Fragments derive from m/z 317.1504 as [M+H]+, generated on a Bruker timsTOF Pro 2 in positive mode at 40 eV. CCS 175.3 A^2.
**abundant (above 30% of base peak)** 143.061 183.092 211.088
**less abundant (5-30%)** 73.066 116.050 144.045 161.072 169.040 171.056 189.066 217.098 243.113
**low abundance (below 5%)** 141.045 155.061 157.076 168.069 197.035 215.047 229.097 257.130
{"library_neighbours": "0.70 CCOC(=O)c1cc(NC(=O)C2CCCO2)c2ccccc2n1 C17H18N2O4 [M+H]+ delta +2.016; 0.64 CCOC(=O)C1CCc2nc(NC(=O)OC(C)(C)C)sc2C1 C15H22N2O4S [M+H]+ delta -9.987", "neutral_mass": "316.1423", "formula": "C17H20N2O4", "fragments": "217.098 C12H13N2O2+, 211.088 C13H11N2O+, 189.066 C10H9N2O2+, 183.092 C12H11N2+, 171.056 C10H7N2O+, 169.040 C10H5N2O+, 144.045 C9H6NO+, 143.061 C9H7N2+", "rdbe": "9", "smiles": "CCOC(=O)c1cc(NC(=O)C(CC)OC)c2ccccc2n1"}
